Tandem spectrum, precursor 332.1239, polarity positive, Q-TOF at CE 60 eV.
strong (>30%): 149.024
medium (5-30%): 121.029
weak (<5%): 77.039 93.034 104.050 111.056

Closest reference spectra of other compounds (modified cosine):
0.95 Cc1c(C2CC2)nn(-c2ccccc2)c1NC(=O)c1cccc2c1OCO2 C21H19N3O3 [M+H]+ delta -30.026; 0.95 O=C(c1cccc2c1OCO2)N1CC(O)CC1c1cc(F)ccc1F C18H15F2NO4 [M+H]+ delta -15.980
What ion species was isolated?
[M+H]+
Q: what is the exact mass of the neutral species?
331.1168
Which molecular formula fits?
C16H17N3O5
What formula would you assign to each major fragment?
149.024 C8H5O3+; 121.029 C7H5O2+
double_bond_equivalents:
10
Give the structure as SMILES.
Cn1cc(OC2COCC2NC(=O)c2cccc3c2OCO3)cn1
